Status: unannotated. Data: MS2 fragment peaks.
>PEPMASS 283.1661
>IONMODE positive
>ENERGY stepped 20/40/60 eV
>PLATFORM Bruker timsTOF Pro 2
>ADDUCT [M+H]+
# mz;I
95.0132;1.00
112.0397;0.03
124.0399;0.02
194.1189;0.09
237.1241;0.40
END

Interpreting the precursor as [M+H]+ gives M = 283.1661 - 1.0073, i.e. 282.1588 Da.
19 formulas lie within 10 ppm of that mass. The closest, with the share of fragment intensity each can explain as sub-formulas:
C11H23FN2O5 -1.0 ppm, 26%
C14H22N2O4 +3.1 ppm, 100%
C9H23ClN6O2 +6.1 ppm, 32%
C8H23N6O3P +6.7 ppm, 32%
Taking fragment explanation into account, C14H22N2O4 ranks highest (+3.1 ppm; RDBE 5).
The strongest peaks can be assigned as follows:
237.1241 C12H17N2O3+, loss of ethanol (C2H6O)
194.1189 C11H16NO2+, loss of C3H7NO2
112.0397 C5H6NO2+, loss of C9H17NO2
95.0132 C5H3O2+, loss of C9H20N2O2
Fragment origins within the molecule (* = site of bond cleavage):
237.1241 *C(=O)NC(CNC(=O)c1ccco1)CC(C)C
194.1189 *C(CNC(=O)c1ccco1)CC(C)C
112.0397 *NC(=O)c1ccco1
95.0132 *C(=O)c1ccco1
We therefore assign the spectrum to CCOC(=O)NC(CNC(=O)c1ccco1)CC(C)C, a compound of formula C14H22N2O4.
